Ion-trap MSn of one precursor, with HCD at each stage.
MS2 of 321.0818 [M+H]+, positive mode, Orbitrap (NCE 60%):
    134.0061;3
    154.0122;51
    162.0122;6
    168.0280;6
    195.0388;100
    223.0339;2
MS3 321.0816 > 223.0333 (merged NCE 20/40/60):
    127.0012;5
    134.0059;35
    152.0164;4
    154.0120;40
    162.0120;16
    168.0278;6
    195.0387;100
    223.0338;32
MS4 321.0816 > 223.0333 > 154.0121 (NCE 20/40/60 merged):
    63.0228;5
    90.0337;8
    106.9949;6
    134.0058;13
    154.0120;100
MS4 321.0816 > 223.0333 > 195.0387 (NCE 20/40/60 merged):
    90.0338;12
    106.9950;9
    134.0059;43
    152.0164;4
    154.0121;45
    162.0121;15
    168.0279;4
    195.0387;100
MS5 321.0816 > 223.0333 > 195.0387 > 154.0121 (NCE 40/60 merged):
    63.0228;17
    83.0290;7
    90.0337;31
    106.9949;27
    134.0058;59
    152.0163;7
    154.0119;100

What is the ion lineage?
C14H14FN4O2S+ -(C4H6N2O)-> C10H8FN2OS+ -(C3H3NO)-> C7H5FNS+
C14H14FN4O2S+ -(C4H6N2O)-> C10H8FN2OS+ -(CO)-> C9H8FN2S+ -(C2H3N)-> C7H5FNS+
- Suggest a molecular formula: C14H13FN4O2S
- Elucidated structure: c1c(NC(=O)CN(C)c2nc3c(F)cccc3s2)noc1C
